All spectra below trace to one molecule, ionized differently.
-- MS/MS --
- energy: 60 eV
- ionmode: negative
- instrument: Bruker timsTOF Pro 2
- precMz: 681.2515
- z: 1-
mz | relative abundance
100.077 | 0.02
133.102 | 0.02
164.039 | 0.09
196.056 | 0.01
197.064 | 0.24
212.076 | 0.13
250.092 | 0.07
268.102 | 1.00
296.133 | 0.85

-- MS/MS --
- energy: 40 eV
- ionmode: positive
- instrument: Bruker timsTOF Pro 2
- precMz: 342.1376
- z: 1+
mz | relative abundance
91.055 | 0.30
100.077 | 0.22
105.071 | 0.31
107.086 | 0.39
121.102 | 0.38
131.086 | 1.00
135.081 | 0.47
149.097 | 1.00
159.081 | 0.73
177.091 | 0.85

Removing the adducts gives 341.1294 from 681.2515 as [2M-H]-; 341.1303 from 342.1376 as [M+H]+.
{"formula": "C16H23NO5S", "fragments": "from the [2M-H]- precursor, 296.133 C15H22NO3S-, 268.102 C13H18NO3S-, 212.076 C10H14NO2S-, 197.064 C10H13O2S-, 164.039 C5H10NO3S-", "smiles": "Cc1cc(C)c(S(=O)(=O)N2CCC(O)C2C)c(C)c1CC(=O)O"}
